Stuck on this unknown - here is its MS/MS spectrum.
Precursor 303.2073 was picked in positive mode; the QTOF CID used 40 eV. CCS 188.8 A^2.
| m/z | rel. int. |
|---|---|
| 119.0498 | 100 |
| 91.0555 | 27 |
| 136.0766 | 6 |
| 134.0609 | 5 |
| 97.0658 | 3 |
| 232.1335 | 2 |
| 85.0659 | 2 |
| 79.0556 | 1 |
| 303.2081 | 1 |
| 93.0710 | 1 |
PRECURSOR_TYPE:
[M+H]+
Chemical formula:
C18H26N2O2
Candidate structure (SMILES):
O=C(NCC1CCCCO1)c1cccc(CN2CCCC2)c1
